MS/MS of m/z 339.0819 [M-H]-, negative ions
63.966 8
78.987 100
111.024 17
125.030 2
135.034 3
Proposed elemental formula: C15H17FN2O4S. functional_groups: sulfone; benzene ring; aryl fluoride. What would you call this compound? 3-[(3-fluorophenoxy)methyl]-5-{[1-(methanesulfonylmethyl)cyclopropyl]methyl}-1,2,4-oxadiazole. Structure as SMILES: CS(=O)(=O)CC1(Cc2nc(COc3cccc(F)c3)no2)CC1. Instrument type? Bruker timsTOF Pro 2. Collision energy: 40 eV. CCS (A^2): 175.1.
